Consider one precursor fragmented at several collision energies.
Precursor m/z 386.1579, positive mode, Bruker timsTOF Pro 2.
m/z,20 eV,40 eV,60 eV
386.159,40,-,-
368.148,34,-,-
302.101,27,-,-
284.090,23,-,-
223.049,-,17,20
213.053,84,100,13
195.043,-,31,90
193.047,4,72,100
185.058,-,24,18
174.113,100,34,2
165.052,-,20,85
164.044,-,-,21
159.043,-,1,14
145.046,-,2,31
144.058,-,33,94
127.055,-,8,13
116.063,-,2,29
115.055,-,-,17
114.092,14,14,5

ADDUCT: [M+H]+
FRAGMENTS: 368.148 C19H21F3NO3+; 302.101 C14H15F3NO3+; 284.090 C14H13F3NO2+; 213.053 C11H8F3O+; 195.043 C11H6F3+; 185.058 C10H8F3+; 174.113 C8H16NO3+; 114.092 C6H12NO+
FORMULA: C19H22F3NO4
SMILES: O=C(O)CCN(C(=O)C1CC1c1cccc(C(F)(F)F)c1)C1CCOCC1
